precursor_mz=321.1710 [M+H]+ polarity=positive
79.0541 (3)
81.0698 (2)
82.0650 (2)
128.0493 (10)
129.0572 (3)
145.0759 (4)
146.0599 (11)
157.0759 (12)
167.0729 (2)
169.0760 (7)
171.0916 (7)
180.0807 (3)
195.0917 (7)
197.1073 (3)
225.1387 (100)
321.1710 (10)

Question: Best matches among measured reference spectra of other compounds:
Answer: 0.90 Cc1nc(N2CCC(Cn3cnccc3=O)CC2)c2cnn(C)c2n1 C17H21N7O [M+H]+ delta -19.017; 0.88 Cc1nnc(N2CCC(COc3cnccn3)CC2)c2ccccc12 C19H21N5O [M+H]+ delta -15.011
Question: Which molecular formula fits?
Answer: C19H20N4O
Question: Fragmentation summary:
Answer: 225.1387 C15H17N2+; 195.0917 C13H11N2+; 171.0916 C11H11N2+; 169.0760 C11H9N2+; 157.0759 C10H9N2+; 146.0599 C9H8NO+; 145.0759 C9H9N2+; 128.0493 C9H6N+
Question: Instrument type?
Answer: Orbitrap ID-X, MSn scans merged into one pseudo-MS2
Question: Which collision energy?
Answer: stepped or merged NCE 20/30/40/60
